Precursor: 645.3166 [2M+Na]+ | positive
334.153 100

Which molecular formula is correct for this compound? C18H21N3O2
Instrument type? Bruker timsTOF Pro 2
CE: 40 eV
Collision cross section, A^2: 242.2
